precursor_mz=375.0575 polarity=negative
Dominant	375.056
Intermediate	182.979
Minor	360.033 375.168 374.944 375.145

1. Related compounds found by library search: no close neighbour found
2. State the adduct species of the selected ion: [M-H]-
3. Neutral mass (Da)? 376.0648
4. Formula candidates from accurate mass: C18H17ClN2O3S (-0.2 ppm), C8H13Cl2F3N10 (-1.6 ppm), C18H15Cl2FN4 (-2.7 ppm), C20H18Cl2O3 (+3.9 ppm), C12H19Cl2F5O3 (+4.3 ppm); 91 CHNOPSFCl formulas within 5 ppm
5. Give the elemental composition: C18H17ClN2O3S
6. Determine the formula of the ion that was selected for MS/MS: C18H16ClN2O3S-
7. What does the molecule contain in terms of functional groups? amide; methoxy; benzene ring; thiazole; aryl chloride
8. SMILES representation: COc1ccc(CCC(=O)Nc2nc3ccc(Cl)cc3s2)cc1OC
9. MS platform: Orbitrap ID-X
10. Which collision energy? NCE 20%
